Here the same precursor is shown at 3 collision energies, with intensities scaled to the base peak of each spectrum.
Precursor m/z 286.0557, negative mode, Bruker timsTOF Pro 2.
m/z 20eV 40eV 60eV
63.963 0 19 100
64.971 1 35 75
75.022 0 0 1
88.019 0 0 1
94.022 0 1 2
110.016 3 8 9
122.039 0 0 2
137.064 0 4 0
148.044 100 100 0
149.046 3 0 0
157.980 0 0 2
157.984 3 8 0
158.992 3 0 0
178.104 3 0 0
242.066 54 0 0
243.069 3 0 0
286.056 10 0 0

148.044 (C5H10NO2S-) is most intense at low collision energy but is overtaken by 63.963 (O2S-) at high collision energy.
Which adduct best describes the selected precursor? [M-H]-
Give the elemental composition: C12H14FNO4S
Annotated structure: C=CCN(CC)S(=O)(=O)c1cc(F)cc(C(=O)O)c1
